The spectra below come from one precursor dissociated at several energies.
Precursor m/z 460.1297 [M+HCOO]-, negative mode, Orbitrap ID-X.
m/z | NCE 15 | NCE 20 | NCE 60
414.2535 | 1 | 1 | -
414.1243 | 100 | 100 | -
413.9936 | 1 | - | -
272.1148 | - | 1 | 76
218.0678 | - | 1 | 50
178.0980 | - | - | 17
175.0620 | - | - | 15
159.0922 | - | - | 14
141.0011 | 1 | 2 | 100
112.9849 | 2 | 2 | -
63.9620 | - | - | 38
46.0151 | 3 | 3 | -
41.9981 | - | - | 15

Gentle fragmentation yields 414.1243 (C19H20N5O4S-) as the main ion, while stronger fragmentation makes 141.0011 (C6H5O2S-) the main ion.
Q: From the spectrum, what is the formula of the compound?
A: C19H21N5O4S
Q: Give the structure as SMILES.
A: CCC(CS(=O)(=O)c1ccccc1)NC(=O)c1cnn(-c2ccc(=O)[nH]n2)c1C
Q: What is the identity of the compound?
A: N-[1-(benzenesulfonyl)butan-2-yl]-5-methyl-1-(6-oxo-1,6-dihydropyridazin-3-yl)-1H-pyrazole-4-carboxamide
